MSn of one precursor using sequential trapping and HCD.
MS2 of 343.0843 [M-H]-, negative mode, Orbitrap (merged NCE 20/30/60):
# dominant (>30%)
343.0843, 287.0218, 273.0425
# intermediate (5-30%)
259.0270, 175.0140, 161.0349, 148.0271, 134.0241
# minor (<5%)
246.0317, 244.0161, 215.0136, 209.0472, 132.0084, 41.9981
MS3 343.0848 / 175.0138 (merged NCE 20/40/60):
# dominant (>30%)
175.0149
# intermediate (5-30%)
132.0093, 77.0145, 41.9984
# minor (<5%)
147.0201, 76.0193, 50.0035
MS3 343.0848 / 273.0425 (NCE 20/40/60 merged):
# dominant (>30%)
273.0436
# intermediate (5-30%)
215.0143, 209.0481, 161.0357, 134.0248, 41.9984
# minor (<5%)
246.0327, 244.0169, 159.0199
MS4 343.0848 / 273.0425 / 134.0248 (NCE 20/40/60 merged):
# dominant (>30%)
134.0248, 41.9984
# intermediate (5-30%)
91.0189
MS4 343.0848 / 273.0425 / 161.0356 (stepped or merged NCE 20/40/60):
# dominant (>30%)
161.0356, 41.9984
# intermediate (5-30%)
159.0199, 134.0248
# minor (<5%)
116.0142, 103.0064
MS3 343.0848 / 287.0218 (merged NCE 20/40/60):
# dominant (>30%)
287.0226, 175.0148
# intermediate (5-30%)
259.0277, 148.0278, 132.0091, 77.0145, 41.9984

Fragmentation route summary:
C18H16ClN2O3-, minus C10H13Cl gives C8H3N2O3-
C18H16ClN2O3-, minus C4H6O gives C14H10ClN2O2-, minus C7H6ClN gives C7H4NO2-
C18H16ClN2O3-, minus C4H6O gives C14H10ClN2O2-, minus C6H5Cl gives C8H5N2O2-
C18H16ClN2O3-, minus C4H8 gives C14H8ClN2O3-
Formula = C18H17ClN2O3
Smiles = CC1(C)COc2cc(NC(=O)c3cccc(Cl)c3)ccc2NC1=O
